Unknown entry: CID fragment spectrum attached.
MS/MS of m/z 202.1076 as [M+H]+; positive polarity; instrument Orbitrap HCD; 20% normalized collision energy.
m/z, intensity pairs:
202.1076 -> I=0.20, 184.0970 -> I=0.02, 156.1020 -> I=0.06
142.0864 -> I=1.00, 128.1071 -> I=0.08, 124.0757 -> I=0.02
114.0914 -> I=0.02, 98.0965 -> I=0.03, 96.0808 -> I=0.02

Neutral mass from [M+H]+: 202.1076 - 1.0073 = 201.1003 Da.
No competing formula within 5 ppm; C9H15NO4 fits at +1.1 ppm with RDBE 3.
Fragment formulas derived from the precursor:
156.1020 C8H14NO2+, loss of formic acid (or H2O + CO) (CH2O2)
142.0864 C7H12NO2+, loss of acetic acid (C2H4O2)
128.1071 C7H14NO+, loss of C2H2O3
It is 2-(3-methoxy-2-oxoazepan-1-yl)acetic acid, C9H15NO4; SMILES string COC1CCCCN(CC(=O)O)C1=O.
